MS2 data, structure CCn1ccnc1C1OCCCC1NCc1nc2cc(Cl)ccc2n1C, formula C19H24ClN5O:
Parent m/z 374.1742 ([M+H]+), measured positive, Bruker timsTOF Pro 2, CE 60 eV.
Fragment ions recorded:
81.045|31 [C4H5N2+]  82.053|44 [C4H6N2+]  109.077|82 [C6H9N2+]  110.085|60 [C6H10N2+]  111.092|22 [C6H11N2+]  123.093|21 [C7H11N2+]  137.072|23 [C7H9N2O+]  151.088|39  167.038|25 [C8H8ClN2+]  179.038|92 [C9H8ClN2+]  179.119|100 [C10H15N2O+]
CCS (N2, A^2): 189.5
